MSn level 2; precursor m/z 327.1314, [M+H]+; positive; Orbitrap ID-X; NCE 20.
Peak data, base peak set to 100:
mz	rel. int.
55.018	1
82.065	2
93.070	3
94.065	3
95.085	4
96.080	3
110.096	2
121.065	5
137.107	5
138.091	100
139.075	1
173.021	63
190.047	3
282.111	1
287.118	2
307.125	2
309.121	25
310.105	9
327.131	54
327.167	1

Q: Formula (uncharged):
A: C16H17F3N2O2
Q: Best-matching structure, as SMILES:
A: O=C1CCC(NC(=O)c2cccc(C(F)F)c2F)C2(CCC2)N1
